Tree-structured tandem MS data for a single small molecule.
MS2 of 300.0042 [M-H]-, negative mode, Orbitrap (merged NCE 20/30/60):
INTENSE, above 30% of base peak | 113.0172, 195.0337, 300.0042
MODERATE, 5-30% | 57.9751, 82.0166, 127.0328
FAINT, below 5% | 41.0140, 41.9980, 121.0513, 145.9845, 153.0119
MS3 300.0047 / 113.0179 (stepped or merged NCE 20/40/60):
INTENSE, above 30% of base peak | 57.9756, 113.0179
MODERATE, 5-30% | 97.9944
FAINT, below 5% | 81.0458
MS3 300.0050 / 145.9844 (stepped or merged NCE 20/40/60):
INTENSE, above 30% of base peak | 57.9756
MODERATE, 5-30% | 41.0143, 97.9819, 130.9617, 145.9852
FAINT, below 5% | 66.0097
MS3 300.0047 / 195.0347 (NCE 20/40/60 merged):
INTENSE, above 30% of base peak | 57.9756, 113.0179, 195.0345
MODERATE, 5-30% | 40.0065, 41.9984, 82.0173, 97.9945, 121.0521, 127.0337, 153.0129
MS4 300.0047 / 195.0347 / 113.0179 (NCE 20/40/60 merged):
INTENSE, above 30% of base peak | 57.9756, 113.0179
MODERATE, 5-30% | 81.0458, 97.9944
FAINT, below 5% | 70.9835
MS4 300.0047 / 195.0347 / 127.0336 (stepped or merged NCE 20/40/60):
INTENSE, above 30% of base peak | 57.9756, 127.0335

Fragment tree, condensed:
C9H10N5OS3-, minus C5H5N3OS2 gives C4H5N2S-
C9H10N5OS3-, minus C6H6N2OS gives C3H4N3S2-
{"formula": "C9H11N5OS3", "smiles": "CSc1nnc(NC(=O)CSc2nccn2C)s1"}
